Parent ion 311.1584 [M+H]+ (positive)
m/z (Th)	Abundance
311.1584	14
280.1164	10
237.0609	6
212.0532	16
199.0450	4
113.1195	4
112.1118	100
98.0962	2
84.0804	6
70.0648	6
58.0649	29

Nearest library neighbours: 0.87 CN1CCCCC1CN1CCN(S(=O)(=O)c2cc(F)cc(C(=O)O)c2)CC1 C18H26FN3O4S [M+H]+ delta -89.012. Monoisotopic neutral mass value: 310.1504. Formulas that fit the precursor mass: C15H25ClF2O2 (0.0 ppm), C19H22N2S (+2.4 ppm), C18H27ClS (-3.5 ppm); 14 CHNOPSFCl formulas within 5 ppm. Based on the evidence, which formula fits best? C19H22N2S. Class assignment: Organoheterocyclic compounds > Benzothiazines > Phenothiazines. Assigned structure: CN1CCCC(CN2c3ccccc3Sc3ccccc32)C1. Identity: Pecazine. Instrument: Orbitrap ID-X. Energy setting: NCE 30%.
